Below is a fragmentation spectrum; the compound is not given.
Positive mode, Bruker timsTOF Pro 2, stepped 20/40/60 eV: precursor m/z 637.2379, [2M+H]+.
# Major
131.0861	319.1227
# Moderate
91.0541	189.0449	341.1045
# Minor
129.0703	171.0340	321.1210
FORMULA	C15H18N4O2S
SMILES	CS(=O)c1nncn1CC(=O)NC(c1ccccc1)C1CC1
